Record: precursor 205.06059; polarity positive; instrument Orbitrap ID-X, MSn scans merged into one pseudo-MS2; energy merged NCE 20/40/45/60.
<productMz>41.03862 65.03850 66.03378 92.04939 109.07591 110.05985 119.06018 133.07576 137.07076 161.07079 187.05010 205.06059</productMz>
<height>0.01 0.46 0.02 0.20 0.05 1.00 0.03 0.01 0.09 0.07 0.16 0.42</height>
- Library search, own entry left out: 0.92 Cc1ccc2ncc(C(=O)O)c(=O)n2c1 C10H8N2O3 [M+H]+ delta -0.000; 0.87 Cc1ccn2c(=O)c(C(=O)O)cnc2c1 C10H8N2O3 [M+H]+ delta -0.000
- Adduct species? [M+H]+
- Candidate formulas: C8H10F2N2S (+0.2 ppm), C10H8N2O3 (-0.9 ppm), C7H12ClF3O (+2.1 ppm), C6H12F3O2P (+3.0 ppm); 5 CHNOPSFCl formulas within 5 ppm
- Neutral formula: C10H8N2O3
- Determine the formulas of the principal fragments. 187.05010 C10H7N2O2+, 161.07079 C9H9N2O+, 119.06018 C7H7N2+
- Determine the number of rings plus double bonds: 8
- Identify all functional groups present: carboxylic acid, pyridine, pyrimidine
- Annotation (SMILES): Cc1cccn2c(=O)c(C(=O)O)cnc12
- Record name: 9-METHYL-4-OXO-4H-PYRIDO[1,2-A]PYRIMIDINE-3-CARBOXYLIC ACID
